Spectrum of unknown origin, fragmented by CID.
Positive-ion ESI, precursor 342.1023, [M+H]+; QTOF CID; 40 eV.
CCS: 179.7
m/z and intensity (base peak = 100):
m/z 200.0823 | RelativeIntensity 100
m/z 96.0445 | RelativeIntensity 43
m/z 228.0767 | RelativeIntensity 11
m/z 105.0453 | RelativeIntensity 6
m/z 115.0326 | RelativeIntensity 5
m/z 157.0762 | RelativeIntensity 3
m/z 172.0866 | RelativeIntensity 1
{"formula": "C16H15N5O2S", "smiles": "Cc1cnc(NC(=O)Cc2c(C)nc(-c3ccccn3)[nH]c2=O)s1"}
